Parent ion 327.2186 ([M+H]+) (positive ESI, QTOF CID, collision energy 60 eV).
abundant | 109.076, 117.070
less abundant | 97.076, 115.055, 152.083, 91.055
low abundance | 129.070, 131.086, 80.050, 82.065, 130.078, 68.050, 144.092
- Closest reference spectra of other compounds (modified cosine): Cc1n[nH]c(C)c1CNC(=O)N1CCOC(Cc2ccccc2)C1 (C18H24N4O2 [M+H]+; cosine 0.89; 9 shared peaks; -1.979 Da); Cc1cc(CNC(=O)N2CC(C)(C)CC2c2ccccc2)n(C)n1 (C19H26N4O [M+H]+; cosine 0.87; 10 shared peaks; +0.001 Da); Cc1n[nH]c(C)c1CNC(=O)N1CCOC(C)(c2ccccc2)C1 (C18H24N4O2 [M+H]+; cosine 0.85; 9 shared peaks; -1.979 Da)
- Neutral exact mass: 326.2107
- What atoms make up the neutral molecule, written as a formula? C19H26N4O
- Structural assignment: C1(C)(C)CCC(NC(=O)NCc2cnn(C)c2C)c2ccccc21
